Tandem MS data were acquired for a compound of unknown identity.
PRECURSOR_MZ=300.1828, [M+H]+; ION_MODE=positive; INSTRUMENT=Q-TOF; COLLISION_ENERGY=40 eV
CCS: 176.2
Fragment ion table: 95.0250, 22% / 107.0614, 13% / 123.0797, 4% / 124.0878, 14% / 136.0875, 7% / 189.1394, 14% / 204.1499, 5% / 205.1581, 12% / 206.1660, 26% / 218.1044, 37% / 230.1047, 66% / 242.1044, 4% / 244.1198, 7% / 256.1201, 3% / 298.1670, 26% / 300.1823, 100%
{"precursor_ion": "C16H22N5O+", "formula": "C16H21N5O", "groups": "amide, aniline nitrogen, pyridine, pyrazole", "smiles": "O=C(NCc1ccnc(N2CCCCCC2)c1)c1cn[nH]c1"}
